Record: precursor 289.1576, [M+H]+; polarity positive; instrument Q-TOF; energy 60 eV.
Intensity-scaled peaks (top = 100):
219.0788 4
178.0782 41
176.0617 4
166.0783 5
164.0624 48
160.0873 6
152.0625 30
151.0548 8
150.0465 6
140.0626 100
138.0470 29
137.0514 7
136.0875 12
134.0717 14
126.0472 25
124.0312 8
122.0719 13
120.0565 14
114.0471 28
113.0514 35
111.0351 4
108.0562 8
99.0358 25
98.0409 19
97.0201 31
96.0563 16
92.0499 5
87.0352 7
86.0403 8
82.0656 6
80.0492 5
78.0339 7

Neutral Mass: 288.1499
Precursor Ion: C14H18FN6+
Fragments: 178.0782 C9H9FN3+; 164.0624 C8H7FN3+; 152.0625 C7H7FN3+; 140.0626 C6H7FN3+; 138.0470 C6H5FN3+; 114.0471 C4H5FN3+; 99.0358 C4H4FN2+; 97.0201 C4H2FN2+
Formula: C14H17FN6
Rdbe: 9
Groups: aniline nitrogen, piperidine, pyrimidine, aryl fluoride
Smiles: Fc1cnc(N2CCCC(c3nncn3C3CC3)C2)nc1
